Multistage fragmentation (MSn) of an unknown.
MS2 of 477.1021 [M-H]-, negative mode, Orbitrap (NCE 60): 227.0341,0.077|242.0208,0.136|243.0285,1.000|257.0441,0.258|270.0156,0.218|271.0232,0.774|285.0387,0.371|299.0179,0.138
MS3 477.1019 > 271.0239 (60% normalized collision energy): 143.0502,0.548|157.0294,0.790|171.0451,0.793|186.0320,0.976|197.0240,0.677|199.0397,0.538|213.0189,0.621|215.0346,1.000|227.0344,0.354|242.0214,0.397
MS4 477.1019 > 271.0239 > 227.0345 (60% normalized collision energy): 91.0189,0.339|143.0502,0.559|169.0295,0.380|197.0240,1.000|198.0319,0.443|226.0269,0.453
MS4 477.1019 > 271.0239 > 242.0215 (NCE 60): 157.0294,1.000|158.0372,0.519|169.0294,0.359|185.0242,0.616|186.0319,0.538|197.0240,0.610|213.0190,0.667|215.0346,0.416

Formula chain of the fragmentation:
C22H21O12- -(C8H14O6)-> C14H7O6- -(CO2)-> C13H7O4-
C22H21O12- -(C8H14O6)-> C14H7O6- -(CHO)-> C13H6O5-
{"formula": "C22H22O12", "class": "Phenylpropanoids and polyketides > Flavonoids > Flavonoid glycosides", "np_class": "Shikimates and Phenylpropanoids; Flavonoids; Flavonols", "name": "Isorhamnetin 3-galactoside", "smiles": "COc1cc(-c2oc3cc(O)cc(O)c3c(=O)c2OC2OC(CO)C(O)C(O)C2O)ccc1O"}
